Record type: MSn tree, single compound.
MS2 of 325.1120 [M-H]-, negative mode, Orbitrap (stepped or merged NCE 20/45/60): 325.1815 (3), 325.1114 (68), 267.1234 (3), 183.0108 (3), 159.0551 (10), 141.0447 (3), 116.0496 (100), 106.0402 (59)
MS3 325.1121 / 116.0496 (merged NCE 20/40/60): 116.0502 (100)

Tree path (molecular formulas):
C17H17N4OS-, minus C9H11N3OS gives C8H6N-
Write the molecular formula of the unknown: C17H18N4OS. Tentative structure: O=C(NC1CCN(c2nccs2)CC1)c1ccc2cc[nH]c2c1.
